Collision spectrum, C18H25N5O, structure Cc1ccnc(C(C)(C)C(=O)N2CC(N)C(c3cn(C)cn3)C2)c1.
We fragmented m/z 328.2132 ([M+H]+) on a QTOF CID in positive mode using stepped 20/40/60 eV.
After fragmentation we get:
```text
(92.049,3) (C6H6N+)
(106.065,8) (C7H8N+)
(134.097,100) (C9H12N+)
(150.103,3) (C8H12N3+)
(162.092,7) (C10H12NO+)
(328.214,33) (C18H26N5O+)
```
CCS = 179.3
